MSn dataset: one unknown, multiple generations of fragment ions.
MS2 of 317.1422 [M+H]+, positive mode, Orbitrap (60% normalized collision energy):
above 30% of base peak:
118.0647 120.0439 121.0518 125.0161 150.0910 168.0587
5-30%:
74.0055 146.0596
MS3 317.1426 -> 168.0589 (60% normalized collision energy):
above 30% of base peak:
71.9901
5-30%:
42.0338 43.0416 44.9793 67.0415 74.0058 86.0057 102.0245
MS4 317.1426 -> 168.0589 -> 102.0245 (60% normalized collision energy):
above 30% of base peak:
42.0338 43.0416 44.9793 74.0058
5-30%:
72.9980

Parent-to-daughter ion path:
C16H21N4OS+ -(C9H11NO)-> C7H10N3S+
Formula	C16H20N4OS
Smiles	COc1ccccc1N1CCN(c2nnc(C3CC3)s2)CC1
